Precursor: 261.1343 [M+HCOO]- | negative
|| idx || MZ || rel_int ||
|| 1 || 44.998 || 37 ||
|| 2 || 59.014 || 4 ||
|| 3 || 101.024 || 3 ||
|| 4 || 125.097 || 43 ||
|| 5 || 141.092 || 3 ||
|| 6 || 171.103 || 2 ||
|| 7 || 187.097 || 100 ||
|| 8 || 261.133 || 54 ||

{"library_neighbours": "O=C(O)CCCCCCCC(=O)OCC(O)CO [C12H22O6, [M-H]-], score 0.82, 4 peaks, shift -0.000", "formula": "C11H20O4", "diagnostic_ions": "59.014 = acetate or sugar cross-ring ion", "smiles": "CCCCCC(O)C1CC(CO)OC1=O", "instrument": "Orbitrap ID-X", "collision_energy": "20% (normalized)"}
